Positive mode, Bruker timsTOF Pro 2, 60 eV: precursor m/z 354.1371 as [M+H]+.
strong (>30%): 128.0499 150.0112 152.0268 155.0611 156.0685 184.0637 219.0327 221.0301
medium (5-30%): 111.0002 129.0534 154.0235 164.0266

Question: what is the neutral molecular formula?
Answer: C20H20ClN3O
Question: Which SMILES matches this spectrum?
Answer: Cc1cc(C)c(NC(=O)c2cnn(-c3ccccc3Cl)c2C)c(C)c1
Question: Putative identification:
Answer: 1-(2-chlorophenyl)-5-methyl-N-(2,4,6-trimethylphenyl)-1H-pyrazole-4-carboxamide
